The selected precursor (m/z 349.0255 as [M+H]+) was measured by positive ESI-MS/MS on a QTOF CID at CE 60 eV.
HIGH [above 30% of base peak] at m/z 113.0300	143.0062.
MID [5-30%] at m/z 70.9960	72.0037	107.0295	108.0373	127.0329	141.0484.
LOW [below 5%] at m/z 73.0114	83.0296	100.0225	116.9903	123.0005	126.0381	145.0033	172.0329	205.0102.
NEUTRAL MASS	348.0169
PRECURSOR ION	C13H15ClFN2O2S2+
FRAGMENTS	143.0062 C7H5ClF+; 108.0373 C7H5F+; 107.0295 C7H4F+
FORMULA	C13H14ClFN2O2S2
RDBE	7
GROUPS	sulfonamide; benzene ring; thiazole; aryl fluoride; aryl chloride
SMILES	Cc1nc(C)c(S(=O)(=O)N(C)Cc2ccc(F)cc2Cl)s1
NAME	N-[(2-chloro-4-fluorophenyl)methyl]-N,2,4-trimethyl-1,3-thiazole-5-sulfonamide
